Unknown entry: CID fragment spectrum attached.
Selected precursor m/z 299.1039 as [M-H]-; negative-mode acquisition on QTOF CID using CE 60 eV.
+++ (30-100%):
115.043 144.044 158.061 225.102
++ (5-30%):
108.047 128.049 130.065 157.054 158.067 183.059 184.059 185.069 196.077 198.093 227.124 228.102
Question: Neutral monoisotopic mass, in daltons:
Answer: 300.1110
Question: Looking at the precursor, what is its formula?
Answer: C16H15N2O4-
Question: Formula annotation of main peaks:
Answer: 158.061 C10H8NO-, 144.044 C9H6NO-, 115.043 C8H5N-
Question: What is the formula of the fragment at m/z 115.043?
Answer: C8H5N-
Question: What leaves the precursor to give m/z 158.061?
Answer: C6H7NO3
Question: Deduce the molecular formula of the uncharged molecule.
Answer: C16H16N2O4
Question: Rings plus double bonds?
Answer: 10
Question: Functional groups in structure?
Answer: carboxylic acid; amide; benzene ring; piperidine
Question: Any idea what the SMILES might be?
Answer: O=C(O)C1CCCCN1C(=O)c1cccc(-c2cnco2)c1
